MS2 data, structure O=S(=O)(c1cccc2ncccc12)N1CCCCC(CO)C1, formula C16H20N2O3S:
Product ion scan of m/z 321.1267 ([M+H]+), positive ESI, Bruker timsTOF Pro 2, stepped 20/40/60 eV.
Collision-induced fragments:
**+++, 30-100%** 129.058 [C9H7N+], 321.128 [C16H21N2O3S+]
**++, 5-30%** 102.047, 128.050 [C9H6N+], 128.107 [C7H14NO+], 146.060
**+, 0-5%** 77.039 [C6H5+], 103.054, 110.097 [C7H12N+], 194.028 [C9H8NO2S+]
Ion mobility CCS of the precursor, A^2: 174.9
